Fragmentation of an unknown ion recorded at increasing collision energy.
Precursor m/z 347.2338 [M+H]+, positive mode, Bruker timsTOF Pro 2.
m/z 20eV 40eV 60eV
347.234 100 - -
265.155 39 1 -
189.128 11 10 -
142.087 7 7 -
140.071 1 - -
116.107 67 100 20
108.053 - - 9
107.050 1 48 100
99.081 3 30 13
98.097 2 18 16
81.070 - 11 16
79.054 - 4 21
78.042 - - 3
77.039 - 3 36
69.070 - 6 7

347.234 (C20H31N2O3+) is most intense at low collision energy but is overtaken by 107.050 (C7H7O+) at high collision energy.
- What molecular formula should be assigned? C20H30N2O3
- SMILES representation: C1CCC(Oc2cccc(CNC(=O)N3CCC(CCO)C3)c2)CC1
